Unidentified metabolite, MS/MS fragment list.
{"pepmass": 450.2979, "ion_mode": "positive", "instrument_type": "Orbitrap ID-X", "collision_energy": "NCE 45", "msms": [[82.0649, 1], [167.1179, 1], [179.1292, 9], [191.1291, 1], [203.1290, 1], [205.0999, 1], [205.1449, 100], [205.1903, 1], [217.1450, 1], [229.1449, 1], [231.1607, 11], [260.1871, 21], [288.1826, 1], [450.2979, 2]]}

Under [M+H]+, neutral M equals 450.2979 - 1.0073 = 449.2906 Da.
How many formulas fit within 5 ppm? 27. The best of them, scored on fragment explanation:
C25H35N7O +0.7 ppm, 99%
C22H36FN7O2 -1.8 ppm, 99%
C23H40N5O2P -3.0 ppm, 99%
C24H40ClN5O -3.4 ppm, 99%
Equal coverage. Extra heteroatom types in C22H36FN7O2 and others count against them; C25H35N7O stands (+0.7 ppm, RDBE 12).
Sub-formulas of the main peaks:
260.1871 C14H22N5+, loss of C11H14N2O
231.1607 C13H19N4+, loss of C12H17N3O
205.1449 C11H17N4+, loss of C14H19N3O
179.1292 C9H15N4+, loss of C16H21N3O
Best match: Cc1cc(N2CCCC2)nc(N2CCN(CC(=O)N3CCN(c4ccccc4)CC3)CC2)n1 [C25H35N7O]
